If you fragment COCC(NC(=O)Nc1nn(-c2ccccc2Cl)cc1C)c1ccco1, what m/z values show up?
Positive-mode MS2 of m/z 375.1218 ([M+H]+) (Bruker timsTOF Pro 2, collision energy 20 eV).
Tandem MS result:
95.050 | 6 [C6H7O+],
125.060 | 30 [C7H9O2+],
234.044 | 20 [C11H9ClN3O+],
251.070 | 100,
307.097 | 2 [C14H16ClN4O2+]
